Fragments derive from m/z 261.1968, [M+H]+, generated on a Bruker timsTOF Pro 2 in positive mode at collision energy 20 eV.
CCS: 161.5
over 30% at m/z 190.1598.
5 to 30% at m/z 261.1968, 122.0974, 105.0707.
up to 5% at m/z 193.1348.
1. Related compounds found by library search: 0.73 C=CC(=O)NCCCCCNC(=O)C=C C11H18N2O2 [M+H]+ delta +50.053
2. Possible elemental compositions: C16H24N2O (+2.5 ppm), C15H29ClO (-4.5 ppm), C9H21FN8 (+8.5 ppm); 5 CHNOPSFCl formulas within 10 ppm
3. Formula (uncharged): C16H24N2O
4. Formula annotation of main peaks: 190.1598 C13H20N+, 122.0974 C8H12N+, 105.0707 C8H9+
5. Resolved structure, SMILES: CC(N)C(=O)N(CCc1ccccc1)C1CCCC1
6. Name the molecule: (2R)-2-amino-N-cyclopentyl-N-(2-phenylethyl)propanamide
